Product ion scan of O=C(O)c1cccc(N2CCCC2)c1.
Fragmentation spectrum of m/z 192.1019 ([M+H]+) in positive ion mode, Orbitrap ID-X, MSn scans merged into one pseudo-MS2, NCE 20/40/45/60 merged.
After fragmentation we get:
55.054 : 3%
65.038 : 11%
79.054 : 7%
95.049 : 7%
104.049 : 9%
106.065 : 5%
118.065 : 6%
132.044 : 3%
150.055 : 80%
192.102 : 100%
